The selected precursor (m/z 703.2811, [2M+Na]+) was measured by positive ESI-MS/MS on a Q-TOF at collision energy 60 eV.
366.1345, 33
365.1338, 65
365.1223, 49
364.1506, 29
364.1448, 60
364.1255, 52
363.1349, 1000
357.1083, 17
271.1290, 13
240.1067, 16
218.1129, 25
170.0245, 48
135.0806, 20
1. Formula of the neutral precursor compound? C16H24N2O4S
2. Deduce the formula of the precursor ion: C32H48N4NaO8S2+
3. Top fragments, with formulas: 363.1349 C16H24N2NaO4S+; 170.0245 C5H9NNaO2S+
4. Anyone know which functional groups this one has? amide; sulfone; tertiary amine; benzene ring
5. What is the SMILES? CCOc1ccccc1CNC(=O)CC1CS(=O)(=O)CCN1C
